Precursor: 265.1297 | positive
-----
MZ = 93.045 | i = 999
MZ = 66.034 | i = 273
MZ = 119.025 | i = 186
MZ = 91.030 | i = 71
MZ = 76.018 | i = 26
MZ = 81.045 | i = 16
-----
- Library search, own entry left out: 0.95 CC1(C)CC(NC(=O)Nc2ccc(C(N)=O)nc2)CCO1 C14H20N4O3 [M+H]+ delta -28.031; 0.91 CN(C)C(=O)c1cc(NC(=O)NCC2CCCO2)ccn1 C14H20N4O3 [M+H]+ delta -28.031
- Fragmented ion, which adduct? [M+H]+
- Which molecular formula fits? C12H16N4O3
- Which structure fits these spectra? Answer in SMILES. CC1(NC(=O)Nc2ccc(C(N)=O)nc2)CCOC1
- Which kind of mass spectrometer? Bruker timsTOF Pro 2
- CE: 60 eV
- CCS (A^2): 160.4
